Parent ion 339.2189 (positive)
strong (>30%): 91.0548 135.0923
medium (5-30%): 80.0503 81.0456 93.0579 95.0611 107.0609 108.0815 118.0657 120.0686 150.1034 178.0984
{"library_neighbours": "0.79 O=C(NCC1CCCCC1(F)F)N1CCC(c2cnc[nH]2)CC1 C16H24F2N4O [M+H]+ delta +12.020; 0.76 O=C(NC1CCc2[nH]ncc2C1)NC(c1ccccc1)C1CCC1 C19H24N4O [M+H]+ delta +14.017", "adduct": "[M+H]+", "formula": "C20H26N4O", "fragments": "178.0984 C9H12N3O+, 135.0923 C8H11N2+, 107.0609 C6H7N2+, 91.0548 C7H7+, 81.0456 C4H5N2+", "name": "N-[cyclobutyl(phenyl)methyl]-4-(1H-imidazol-4-yl)piperidine-1-carboxamide", "smiles": "O=C(NC(c1ccccc1)C1CCC1)N1CCC(c2c[nH]cn2)CC1", "instrument": "Bruker timsTOF Pro 2", "collision_energy": "60 eV", "ccs": "180.6"}
